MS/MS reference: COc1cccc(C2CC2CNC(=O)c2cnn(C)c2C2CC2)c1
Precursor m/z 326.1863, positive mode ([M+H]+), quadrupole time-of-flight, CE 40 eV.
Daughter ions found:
80.050 7 C5H6N+
91.055 12 C7H7+
94.066 11
121.076 100 C7H9N2+
146.073 14 C8H8N3+
149.071 57 C8H9N2O+
161.097 15 C11H13O+
